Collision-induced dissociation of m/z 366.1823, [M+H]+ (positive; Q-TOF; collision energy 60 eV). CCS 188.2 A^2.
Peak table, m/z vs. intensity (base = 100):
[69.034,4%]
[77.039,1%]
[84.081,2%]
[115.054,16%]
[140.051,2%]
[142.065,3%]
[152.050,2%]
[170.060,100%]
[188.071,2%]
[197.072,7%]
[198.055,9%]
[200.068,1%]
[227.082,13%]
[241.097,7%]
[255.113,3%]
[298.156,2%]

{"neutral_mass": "365.1739", "precursor_ion": "C21H24N3O3+", "fragments": "241.097 C14H13N2O2+; 227.082 C13H11N2O2+; 198.055 C12H8NO2+; 197.072 C12H9N2O+; 170.060 C11H8NO+; 69.034 C4H5O+", "formula": "C21H23N3O3", "rdbe": "12", "groups": "amide, benzene ring, pyridine", "smiles": "O=C(c1cc(Oc2ccccc2)ccn1)N1CCCN(C(=O)C2CC2)CC1"}
